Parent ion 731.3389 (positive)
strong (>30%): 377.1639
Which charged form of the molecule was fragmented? [2M+Na]+
Composition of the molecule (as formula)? C21H23FN2O2
MS2 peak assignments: 377.1639 C21H23FN2NaO2+
DBE: 11
Which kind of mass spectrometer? Bruker timsTOF Pro 2
Collision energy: 40 eV
Collision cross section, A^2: 277.8
